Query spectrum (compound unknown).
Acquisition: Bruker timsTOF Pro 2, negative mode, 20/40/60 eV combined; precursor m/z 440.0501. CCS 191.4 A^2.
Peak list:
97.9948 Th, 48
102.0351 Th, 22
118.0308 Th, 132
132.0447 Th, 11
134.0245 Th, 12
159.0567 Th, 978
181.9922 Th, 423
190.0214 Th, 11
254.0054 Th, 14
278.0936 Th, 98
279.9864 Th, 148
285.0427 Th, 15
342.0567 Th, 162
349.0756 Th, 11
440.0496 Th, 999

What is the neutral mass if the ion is [M-H]-? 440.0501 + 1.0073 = 441.0574 Da.
Of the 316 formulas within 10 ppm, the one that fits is C19H15N5O4S2 (+1.9 ppm, RDBE 15).
Here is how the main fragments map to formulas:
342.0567 C16H12N3O4S-, loss of C3H2N2S
279.9864 C10H6N3O3S2-, loss of C9H8N2O
278.0936 C16H12N3O2-, loss of C3H2N2O2S2
181.9922 C7H4NO3S-, loss of C12H10N4OS
159.0567 C9H7N2O-, loss of C10H7N3O3S2
118.0308 C7H4NO-, loss of C12H10N4O3S2
97.9948 C3H2N2S-, loss of C16H12N3O4S
These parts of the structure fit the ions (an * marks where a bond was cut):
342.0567 *S(=O)(=O)c1ccc(NC(=O)Cc2n[nH]c(=O)c3ccccc23)cc1
279.9864 *C(=O)Nc1ccc(S(=O)(=O)Nc2nccs2)cc1
278.0936 *c1ccc(NC(=O)Cc2n[nH]c(=O)c3ccccc23)cc1
181.9922 *C(=O)Nc1ccc(S(*)(=O)=O)cc1
Identified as O=C(Cc1n[nH]c(=O)c2ccccc12)Nc1ccc(S(=O)(=O)Nc2nccs2)cc1 (molecular formula C19H15N5O4S2).
